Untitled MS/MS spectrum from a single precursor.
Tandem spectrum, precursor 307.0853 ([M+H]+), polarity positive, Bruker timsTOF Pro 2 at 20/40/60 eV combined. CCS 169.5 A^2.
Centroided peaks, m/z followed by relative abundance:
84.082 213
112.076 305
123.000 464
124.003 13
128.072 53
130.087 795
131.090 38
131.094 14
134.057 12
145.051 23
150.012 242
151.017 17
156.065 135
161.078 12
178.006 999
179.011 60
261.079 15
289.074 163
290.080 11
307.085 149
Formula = C15H15ClN2O3
Smiles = O=C(O)C1CCCN(C(=O)c2cc3cc(Cl)ccc3[nH]2)C1
